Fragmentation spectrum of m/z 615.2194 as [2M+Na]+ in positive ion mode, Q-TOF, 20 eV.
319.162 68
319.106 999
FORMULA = C17H16N2O3
PRECURSOR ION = C34H32N4NaO6+
